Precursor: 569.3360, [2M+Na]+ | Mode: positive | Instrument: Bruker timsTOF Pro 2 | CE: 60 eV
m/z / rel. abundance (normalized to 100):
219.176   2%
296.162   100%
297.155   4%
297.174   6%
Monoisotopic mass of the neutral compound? 273.1729. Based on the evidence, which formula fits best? C17H23NO2. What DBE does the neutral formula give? 7. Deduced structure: O=C(NC1(Cc2ccccc2)CCCC1)C1CCOC1.
